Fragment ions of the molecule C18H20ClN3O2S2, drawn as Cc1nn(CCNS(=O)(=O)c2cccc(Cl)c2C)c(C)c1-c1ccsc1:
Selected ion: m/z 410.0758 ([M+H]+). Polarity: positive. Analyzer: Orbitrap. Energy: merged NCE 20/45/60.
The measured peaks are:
tall: 125.015 / 179.064 / 410.076
medium: 141.010 / 143.026 / 153.021 / 178.056 / 188.977 / 191.064 / 232.019
short: 205.080 / 219.082
